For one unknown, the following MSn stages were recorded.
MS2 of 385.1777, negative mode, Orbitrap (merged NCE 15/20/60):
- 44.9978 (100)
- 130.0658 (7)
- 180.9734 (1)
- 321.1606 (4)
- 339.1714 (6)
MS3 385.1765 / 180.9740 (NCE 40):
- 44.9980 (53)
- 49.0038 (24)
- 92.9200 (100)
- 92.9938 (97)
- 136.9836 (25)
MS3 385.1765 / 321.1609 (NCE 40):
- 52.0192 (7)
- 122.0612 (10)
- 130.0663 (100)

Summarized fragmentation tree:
C21H25N2O5-, minus CH4O3 gives C20H21N2O2-
1. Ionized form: [M+HCOO]-
2. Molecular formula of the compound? C20H24N2O3
3. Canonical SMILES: CC(C)Oc1ccccc1CNC(=O)NC1c2ccccc2CC1O
